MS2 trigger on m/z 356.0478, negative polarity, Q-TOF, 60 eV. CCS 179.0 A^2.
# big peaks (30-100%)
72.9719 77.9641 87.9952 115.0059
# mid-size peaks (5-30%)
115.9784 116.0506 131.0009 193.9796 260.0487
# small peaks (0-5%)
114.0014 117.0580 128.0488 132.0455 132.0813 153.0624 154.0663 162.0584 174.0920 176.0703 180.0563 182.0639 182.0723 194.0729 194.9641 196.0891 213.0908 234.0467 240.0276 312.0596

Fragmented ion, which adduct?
[M-H]-
Monoisotopic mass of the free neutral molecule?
357.0550
Write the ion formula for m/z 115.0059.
C4H4ClN2-
Predicted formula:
C14H16ClN3O4S
Proposed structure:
CC(C)c1cccc(C(=O)O)c1NS(=O)(=O)c1c(Cl)cnn1C
